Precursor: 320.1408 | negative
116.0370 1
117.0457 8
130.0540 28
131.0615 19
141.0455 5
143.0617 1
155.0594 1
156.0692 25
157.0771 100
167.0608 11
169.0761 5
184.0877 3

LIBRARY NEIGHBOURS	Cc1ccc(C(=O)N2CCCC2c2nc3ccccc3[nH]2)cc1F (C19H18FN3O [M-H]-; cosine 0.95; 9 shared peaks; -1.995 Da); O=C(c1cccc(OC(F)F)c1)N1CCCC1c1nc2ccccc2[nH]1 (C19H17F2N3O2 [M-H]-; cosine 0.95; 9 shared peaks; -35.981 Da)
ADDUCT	[M-H]-
CANDIDATE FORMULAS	C13H24ClF4NO (-0.6 ppm), C10H21FN7O2P (+0.7 ppm), C19H19N3O2 (+1.1 ppm), C9H17F2N9O2 (+2.3 ppm), C16H23N3O2S (-9.4 ppm); 34 CHNOPSFCl formulas within 10 ppm
FORMULA	C19H19N3O2
FRAGMENTS	157.0771 C10H9N2-, 156.0692 C10H8N2-, 130.0540 C8H6N2-
SMILES	COc1cccc(C(=O)N2CCCC2c2nc3ccccc3[nH]2)c1
INSTRUMENT	Bruker timsTOF Pro 2
COLLISION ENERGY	60 eV
CCS	174.8
